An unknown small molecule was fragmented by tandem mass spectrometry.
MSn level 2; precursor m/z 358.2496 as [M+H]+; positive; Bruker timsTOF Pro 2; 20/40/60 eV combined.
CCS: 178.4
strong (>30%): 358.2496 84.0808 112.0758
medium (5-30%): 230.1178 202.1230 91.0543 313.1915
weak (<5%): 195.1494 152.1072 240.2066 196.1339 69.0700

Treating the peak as [M+H]+ leaves a neutral of 358.2496 - 1.0073 = 357.2423 Da.
Of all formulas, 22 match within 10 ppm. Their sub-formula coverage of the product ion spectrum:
C18H32FN3O3 -1.3 ppm, 77%
C21H31N3O2 +1.9 ppm, 99%
C14H28FN9O +6.3 ppm, 78%
C21H31N3O2 was retained as the molecular formula: +1.9 ppm, RDBE 8, best fragment agreement.
Going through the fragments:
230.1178 C14H16NO2+, loss of C7H16N2
202.1230 C13H16NO+, loss of C8H16N2O
112.0758 C6H10NO+, loss of C15H22N2O
91.0543 C7H7+, loss of C14H25N3O2; benzyl/tropylium
84.0808 C5H10N+, loss of C16H22N2O2; tetrahydropyridinium (piperidine type)
Fragmentation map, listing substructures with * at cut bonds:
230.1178 *C(=O)C1CCCN(C(=O)Cc2ccccc2)C1
202.1230 *C1CCCN(C(=O)Cc2ccccc2)C1
91.0543 *Cc1ccccc1
We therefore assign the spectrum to CN(C)C1CCCN(C(=O)C2CCCN(C(=O)Cc3ccccc3)C2)C1, a compound of formula C21H31N3O2.
